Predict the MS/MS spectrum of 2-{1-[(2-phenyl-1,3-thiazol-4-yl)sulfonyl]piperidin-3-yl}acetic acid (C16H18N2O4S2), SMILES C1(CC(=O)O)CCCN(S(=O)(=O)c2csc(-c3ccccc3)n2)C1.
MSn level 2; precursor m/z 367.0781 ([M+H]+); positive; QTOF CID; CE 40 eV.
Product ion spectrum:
30-100% | 160.0220 [C9H6NS+] 121.0109
5-30% | 223.9834 [C9H6NO2S2+] 162.0373 [C9H8NS+] 176.0165 142.0866 [C7H12NO2+] 96.0810 [C6H10N+] 349.0684 [C16H17N2O3S2+]
